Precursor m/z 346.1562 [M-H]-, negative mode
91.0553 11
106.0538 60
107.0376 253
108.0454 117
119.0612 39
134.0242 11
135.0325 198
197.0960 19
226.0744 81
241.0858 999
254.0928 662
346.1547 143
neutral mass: 347.1634
candidate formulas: C21H21N3O2 (+0.3 ppm), C16H22ClN7 (+2.8 ppm), C11H22FN9OS (-5.0 ppm), C14H26FN5S2 (+6.1 ppm); 50 CHNOPSFCl formulas within 10 ppm
formula: C21H21N3O2
fragments: 254.0928 C14H12N3O2-; 241.0858 C13H11N3O2-; 107.0376 C6H5NO-
name: 6-methyl-2-oxo-N-{4-[(2-phenylethyl)amino]phenyl}-1,2-dihydropyridine-3-carboxamide
smiles: Cc1ccc(C(=O)Nc2ccc(NCCc3ccccc3)cc2)c(=O)[nH]1
instrument: Bruker timsTOF Pro 2
collision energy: 40 eV
ccs: 198.9
